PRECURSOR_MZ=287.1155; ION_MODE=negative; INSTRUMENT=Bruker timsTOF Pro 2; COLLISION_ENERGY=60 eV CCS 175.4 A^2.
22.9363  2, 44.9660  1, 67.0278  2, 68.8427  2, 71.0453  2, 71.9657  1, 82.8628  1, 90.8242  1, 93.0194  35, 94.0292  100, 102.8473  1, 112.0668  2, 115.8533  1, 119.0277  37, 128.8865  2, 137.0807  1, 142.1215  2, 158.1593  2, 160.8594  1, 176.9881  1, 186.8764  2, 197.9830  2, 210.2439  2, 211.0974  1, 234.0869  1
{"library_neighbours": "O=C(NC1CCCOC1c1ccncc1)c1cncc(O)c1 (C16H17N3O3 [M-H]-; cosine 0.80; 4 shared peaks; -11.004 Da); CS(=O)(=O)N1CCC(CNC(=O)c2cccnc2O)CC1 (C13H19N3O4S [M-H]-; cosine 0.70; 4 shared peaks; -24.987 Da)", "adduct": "[M-H]-", "formula": "C14H16N4O3", "smiles": "Cn1nccc1C1OCCC1NC(=O)c1cncc(O)c1", "name": "5-hydroxy-N-[(2S,3S)-2-(1-methyl-1H-pyrazol-5-yl)oxolan-3-yl]pyridine-3-carboxamide"}
